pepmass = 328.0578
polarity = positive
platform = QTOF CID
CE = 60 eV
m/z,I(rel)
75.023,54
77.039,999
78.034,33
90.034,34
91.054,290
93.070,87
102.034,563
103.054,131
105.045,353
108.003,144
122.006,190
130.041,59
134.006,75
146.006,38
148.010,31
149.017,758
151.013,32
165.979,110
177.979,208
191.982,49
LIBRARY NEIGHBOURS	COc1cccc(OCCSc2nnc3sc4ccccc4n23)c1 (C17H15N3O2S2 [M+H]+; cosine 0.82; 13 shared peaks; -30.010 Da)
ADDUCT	[M+H]+
FORMULA	C16H13N3OS2
FRAGMENTS	103.054 C8H7+; 93.070 C7H9+; 91.054 C7H7+; 77.039 C6H5+; 75.023 C6H3+
DIAGNOSTIC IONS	77.039 = phenyl
RDBE	12
SMILES	c1(SCCOc2ccccc2)nnc2sc3ccccc3n12
